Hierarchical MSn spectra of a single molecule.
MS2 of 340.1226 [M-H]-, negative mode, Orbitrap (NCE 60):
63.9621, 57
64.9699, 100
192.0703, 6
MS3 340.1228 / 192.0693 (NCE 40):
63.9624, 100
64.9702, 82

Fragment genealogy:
C16H22NO5S-, minus C9H8O2 gives C7H14NO3S-
1. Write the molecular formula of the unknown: C16H23NO5S
2. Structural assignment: Cc1cc(C(=O)O)cc(S(=O)(=O)N(C)CC2CCCOC2)c1C
